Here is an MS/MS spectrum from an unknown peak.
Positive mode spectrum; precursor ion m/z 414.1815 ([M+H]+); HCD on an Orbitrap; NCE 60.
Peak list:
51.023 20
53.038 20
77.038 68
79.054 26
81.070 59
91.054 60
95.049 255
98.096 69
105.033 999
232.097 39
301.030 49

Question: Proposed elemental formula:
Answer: C25H23N3O3
Question: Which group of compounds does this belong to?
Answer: Benzimidazoles
Question: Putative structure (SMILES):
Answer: c1cccc(C(=O)Nc2nc3cc(C(=O)OC)ccc3n2CCCc2ccccc2)c1
